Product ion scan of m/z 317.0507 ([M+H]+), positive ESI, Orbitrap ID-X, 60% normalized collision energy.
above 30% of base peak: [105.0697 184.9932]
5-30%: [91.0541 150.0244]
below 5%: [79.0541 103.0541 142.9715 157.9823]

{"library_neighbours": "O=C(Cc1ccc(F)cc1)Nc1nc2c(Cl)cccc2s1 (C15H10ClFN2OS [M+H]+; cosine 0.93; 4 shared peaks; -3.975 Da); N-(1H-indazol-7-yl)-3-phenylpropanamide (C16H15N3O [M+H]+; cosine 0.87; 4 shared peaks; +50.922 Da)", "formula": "C16H13ClN2OS", "precursor_ion": "C16H14ClN2OS+", "fragments": "184.9932 C7H6ClN2S+, 150.0244 C7H6N2S+, 105.0697 C8H9+, 91.0541 C7H7+", "rdbe": "11", "groups": "amide; benzene ring; thiazole; aryl chloride", "name": "N-(6-chloro-1,3-benzothiazol-2-yl)-3-phenylpropanamide", "smiles": "O=C(CCc1ccccc1)Nc1nc2ccc(Cl)cc2s1"}
